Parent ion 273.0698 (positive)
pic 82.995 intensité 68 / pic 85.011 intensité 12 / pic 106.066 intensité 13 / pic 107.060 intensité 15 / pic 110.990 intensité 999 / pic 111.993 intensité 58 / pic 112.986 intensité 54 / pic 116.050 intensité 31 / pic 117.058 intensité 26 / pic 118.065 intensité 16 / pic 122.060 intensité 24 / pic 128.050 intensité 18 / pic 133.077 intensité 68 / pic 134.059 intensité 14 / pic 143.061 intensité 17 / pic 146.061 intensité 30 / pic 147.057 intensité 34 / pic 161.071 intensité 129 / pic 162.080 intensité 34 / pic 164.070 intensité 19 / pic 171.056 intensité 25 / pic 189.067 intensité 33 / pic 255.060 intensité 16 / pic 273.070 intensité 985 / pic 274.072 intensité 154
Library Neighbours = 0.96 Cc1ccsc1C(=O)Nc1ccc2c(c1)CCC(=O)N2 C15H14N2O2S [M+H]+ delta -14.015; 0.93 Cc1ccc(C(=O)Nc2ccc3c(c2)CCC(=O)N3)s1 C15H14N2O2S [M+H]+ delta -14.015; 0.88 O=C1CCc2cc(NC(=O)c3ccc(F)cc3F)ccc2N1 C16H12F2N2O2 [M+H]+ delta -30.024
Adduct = [M+H]+
Formula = C14H12N2O2S
Smiles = O=C1CCc2cc(NC(=O)c3cccs3)ccc2N1
Instrument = Bruker timsTOF Pro 2
Collision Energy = 20/40/60 eV combined
Ccs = 168.6
